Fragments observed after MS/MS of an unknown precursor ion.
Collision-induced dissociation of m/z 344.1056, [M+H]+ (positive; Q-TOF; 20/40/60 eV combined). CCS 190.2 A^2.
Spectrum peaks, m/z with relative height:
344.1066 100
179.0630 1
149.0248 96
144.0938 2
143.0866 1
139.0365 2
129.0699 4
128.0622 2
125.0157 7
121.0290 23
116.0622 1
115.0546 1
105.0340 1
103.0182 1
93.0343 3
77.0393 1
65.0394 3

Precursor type [M+H]+; M(neutral) = 344.1056 - 1.0073 = 343.0983 Da.
Taking C19H18ClNO3 from the 80 candidates at 10 ppm (+2.3 ppm error, RDBE 11).
Main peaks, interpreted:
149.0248 C8H5O3+, loss of C11H14ClN
129.0699 C10H9+, loss of C9H10ClNO3
125.0157 C7H6Cl+, loss of C12H13NO3; chlorobenzyl
121.0290 C7H5O2+, loss of C12H14ClNO
93.0343 C6H5O+, loss of C13H14ClNO2
Confirmed: O=C(O)c1ccc(C(=O)N2CCC(c3ccc(Cl)cc3)CC2)cc1 (C19H18ClNO3).
